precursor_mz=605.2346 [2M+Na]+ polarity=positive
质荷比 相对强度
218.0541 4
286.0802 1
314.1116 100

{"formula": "C14H17N3O4", "fragments": "314.1116 C14H17N3NaO4+; 218.0541 C8H9N3NaO3+", "groups": "ester; amide; furan; pyrazole", "smiles": "CCOC(=O)c1cn(C)nc1NC(=O)c1oc(C)cc1C", "instrument": "Bruker timsTOF Pro 2", "collision_energy": "40 eV", "ccs": "257.7"}
